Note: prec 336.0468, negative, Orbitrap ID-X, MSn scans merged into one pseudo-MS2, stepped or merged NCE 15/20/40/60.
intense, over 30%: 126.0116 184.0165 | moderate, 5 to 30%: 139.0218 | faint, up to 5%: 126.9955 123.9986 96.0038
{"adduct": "[M-H]-", "formula": "C16H16ClNO3S", "groups": "amide; ketone; benzene ring; thiophene; aryl chloride", "smiles": "CC(=O)c1ccc(CCNC(=O)COc2ccc(Cl)cc2)s1"}
